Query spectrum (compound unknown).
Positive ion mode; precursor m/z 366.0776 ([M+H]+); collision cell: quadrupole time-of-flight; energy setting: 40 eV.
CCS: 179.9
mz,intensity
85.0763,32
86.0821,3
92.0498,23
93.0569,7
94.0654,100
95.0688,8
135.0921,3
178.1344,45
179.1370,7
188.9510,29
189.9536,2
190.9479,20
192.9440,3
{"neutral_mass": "365.0698", "precursor_ion": "C17H18Cl2N3O2+", "fragments": "188.9510 C7H3Cl2O2+; 178.1344 C10H16N3+; 94.0654 C6H8N+; 92.0498 C6H6N+; 85.0763 C4H9N2+", "formula": "C17H17Cl2N3O2", "rdbe": "10", "groups": "amide; phenol; tertiary amine; benzene ring; pyridine; piperazine; aryl chloride", "smiles": "O=C(c1c(O)cc(Cl)cc1Cl)N1CCN(Cc2cccnc2)CC1", "name": "3,5-dichloro-2-{4-[(pyridin-3-yl)methyl]piperazine-1-carbonyl}phenol"}
